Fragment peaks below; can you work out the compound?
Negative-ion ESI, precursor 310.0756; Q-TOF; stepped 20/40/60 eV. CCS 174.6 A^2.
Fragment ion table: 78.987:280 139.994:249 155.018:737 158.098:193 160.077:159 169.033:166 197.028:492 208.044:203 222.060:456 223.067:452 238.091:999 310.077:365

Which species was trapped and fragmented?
[M-H]-
Loss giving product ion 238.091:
C2O3
What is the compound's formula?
C14H17NO5S
Sum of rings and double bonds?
7
Present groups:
carboxylic acid, amide, sulfone, benzene ring
Any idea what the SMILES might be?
CC(C(=O)O)N(C(=O)c1ccc(S(C)(=O)=O)cc1)C1CC1
Structure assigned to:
2-[N-cyclopropyl-1-(4-methanesulfonylphenyl)formamido]propanoic acid
